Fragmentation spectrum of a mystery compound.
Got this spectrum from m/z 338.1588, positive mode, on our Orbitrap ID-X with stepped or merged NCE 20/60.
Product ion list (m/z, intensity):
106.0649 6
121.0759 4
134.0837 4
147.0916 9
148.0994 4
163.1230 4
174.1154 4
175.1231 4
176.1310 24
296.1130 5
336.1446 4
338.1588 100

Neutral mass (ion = [M+H]+): 338.1588 - 1.0073 = 337.1515 Da.
We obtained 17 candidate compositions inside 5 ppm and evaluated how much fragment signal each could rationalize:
C16H18F3N5 +0.3 ppm, 100%
C10H20FN7O5 +1.6 ppm, 87%
C13H19F4N5O -3.1 ppm, 94%
C13H20ClN9 -4.4 ppm, 88%
C16H18F3N5 explains the most fragment signal, so it is taken as the formula (+0.3 ppm, 9 rings plus double bonds).
Working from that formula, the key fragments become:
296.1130 C13H13F3N5+, loss of C3H6
175.1231 C11H15N2+, loss of C5H4F3N3
163.1230 C10H15N2+, loss of C6H4F3N3
147.0916 C9H11N2+, loss of C7H8F3N3
121.0759 C7H9N2+, loss of C9H10F3N3
106.0649 C7H8N+, loss of C9H11F3N4
Match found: C16H18F3N5 / c1(CNc2nccc(C(F)(F)F)n2)cc(C)nc(N2CCCC2)c1
